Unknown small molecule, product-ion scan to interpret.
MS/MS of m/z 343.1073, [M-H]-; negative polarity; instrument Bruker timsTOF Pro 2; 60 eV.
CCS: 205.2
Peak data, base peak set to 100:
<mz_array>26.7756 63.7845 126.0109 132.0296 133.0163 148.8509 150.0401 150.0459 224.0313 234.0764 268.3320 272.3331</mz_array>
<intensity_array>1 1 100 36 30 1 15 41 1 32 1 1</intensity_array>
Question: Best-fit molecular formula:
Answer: C16H17ClN6O
Question: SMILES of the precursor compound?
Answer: O=c1nc(NCC2CCN(c3ccccc3Cl)C2)[nH]c2[nH]ncc12
